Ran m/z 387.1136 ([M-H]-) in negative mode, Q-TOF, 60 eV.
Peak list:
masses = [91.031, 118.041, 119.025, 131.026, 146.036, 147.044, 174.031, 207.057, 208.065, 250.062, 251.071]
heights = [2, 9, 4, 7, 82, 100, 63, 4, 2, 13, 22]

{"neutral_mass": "388.1205", "precursor_ion": "C18H19N4O4S-", "fragments": "250.062 C14H8N3O2-, 174.031 C8H4N3O2-, 146.036 C7H4N3O-", "formula": "C18H20N4O4S", "rdbe": "11", "groups": "amide, sulfonamide, benzene ring, imidazole", "smiles": "CCN(CC)S(=O)(=O)c1cccc(C(=O)Nc2ccc3[nH]c(=O)[nH]c3c2)c1", "name": "3-(diethylsulfamoyl)-N-(2-oxo-2,3-dihydro-1H-1,3-benzodiazol-5-yl)benzamide"}
